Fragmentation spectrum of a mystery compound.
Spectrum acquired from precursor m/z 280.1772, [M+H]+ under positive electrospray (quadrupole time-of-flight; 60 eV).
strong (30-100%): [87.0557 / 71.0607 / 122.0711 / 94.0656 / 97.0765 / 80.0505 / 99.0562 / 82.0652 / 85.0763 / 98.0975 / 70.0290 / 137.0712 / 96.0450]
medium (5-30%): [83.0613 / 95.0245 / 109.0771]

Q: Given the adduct [M+H]+, what is the neutral mass? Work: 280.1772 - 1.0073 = 279.1699 Da.
Exam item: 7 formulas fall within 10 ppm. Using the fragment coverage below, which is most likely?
C13H21N5O2 +1.4 ppm, 100%
C10H22FN5O3 -2.7 ppm, 63%
C8H22ClN9 +4.5 ppm, 66%
C11H26N3O3P -4.5 ppm, 63%
The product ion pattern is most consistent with C13H21N5O2 (mass error +1.4 ppm, RDBE 6).
Going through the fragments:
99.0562 C4H7N2O+, loss of C9H15N3O
97.0765 C5H9N2+, loss of C8H13N3O2
94.0656 C6H8N+, loss of C7H14N4O2
87.0557 C3H7N2O+, loss of C10H15N3O
82.0652 C5H8N+, loss of C8H14N4O2
80.0505 C5H6N+, loss of C8H16N4O2
71.0607 C3H7N2+, loss of C10H15N3O2
Fragment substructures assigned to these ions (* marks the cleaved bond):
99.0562 *C1C(=O)NCCN1*
The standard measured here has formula C13H21N5O2 and structure CCn1nncc1C(=O)N1CCNC(=O)C1CC(C)C.
